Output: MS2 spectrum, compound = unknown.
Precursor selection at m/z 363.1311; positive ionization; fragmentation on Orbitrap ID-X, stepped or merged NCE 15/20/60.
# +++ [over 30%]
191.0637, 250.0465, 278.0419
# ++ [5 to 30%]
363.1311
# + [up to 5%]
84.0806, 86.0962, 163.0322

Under [M+H]+, neutral M equals 363.1311 - 1.0073 = 362.1238 Da.
Candidate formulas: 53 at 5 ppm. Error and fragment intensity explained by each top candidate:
C17H22N4OS2 +0.9 ppm, 100%
C16H24ClFN2O2S +2.0 ppm, 100%
C15H24FN2O3PS +2.5 ppm, 100%
Fragment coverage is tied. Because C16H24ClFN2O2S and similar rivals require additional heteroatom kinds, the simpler C17H22N4OS2 is chosen (+0.9 ppm; RDBE 9).
Fragments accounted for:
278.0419 C12H12N3OS2+, loss of piperidine (C5H11N)
250.0465 C11H12N3S2+, loss of C6H11NO
191.0637 C10H11N2S+, loss of C7H12N2OS
Pieces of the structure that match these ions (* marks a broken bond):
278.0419 *C(=O)CSc1nc(N)c2c3c(sc2n1)CCCC3
250.0465 *CSc1nc(N)c2c3c(sc2n1)CCCC3
191.0637 *c1nc(*)c2c3c(sc2n1)CCCC3
Candidate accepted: Nc1nc(SCC(=O)N2CCCCC2)nc2sc3c(c12)CCCC3, C17H22N4OS2.
